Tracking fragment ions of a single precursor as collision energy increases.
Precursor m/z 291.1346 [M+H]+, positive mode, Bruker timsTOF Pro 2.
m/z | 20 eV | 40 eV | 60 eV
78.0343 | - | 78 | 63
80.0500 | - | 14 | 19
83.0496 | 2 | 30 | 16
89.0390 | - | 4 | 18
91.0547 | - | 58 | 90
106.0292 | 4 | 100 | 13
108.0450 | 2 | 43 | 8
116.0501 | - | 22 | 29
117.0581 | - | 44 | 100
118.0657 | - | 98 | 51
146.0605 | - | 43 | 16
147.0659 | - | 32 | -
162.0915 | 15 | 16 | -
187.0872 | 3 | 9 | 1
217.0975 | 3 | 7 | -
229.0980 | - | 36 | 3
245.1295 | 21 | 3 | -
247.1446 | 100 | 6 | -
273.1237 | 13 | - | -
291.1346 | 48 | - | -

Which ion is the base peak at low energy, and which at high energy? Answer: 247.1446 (C14H19N2O2+) and 117.0581 (C8H7N+), respectively.
- Major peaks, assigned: 273.1237 C15H17N2O3+; 247.1446 C14H19N2O2+; 245.1295 C14H17N2O2+; 229.0980 C13H13N2O2+; 146.0605 C9H8NO+; 118.0657 C8H8N+; 117.0581 C8H7N+; 116.0501 C8H6N+
- Formula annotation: C15H18N2O4
- Annotation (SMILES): O=C(O)c1cc(C(=O)N(CC2CCOC2)C2CC2)ccn1
